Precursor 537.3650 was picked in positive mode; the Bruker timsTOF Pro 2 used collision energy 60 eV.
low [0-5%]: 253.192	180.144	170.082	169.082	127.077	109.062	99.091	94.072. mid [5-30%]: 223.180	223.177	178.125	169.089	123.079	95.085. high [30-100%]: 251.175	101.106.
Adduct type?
[2M+H]+
Best-fit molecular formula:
C14H24N2O3
Peak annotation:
251.175 C14H23N2O2+, 223.180 C13H23N2O+, 123.079 C8H11O+, 101.106 C5H13N2+, 95.085 C7H11+
Elucidated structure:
C(=O)(CC1(CC(=O)O)CCCC1)N1CCN(C)CC1
